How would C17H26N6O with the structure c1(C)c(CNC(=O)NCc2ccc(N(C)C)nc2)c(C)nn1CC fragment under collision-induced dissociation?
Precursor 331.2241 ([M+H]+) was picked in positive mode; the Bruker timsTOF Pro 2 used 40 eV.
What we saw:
93.0577 25 C6H7N+
109.0762 160 C6H9N2+
121.0751 31 C7H9N2+
123.0917 40 C7H11N2+
125.1077 142 C7H13N2+
135.0917 446 C8H11N2+
137.1076 675 C8H13N2+
152.1188 44 C8H14N3+
163.0731 53
176.0811 51 C9H10N3O+
178.0985 999 C9H12N3O+
180.1137 200 C9H14N3O+
Collision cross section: 173.2
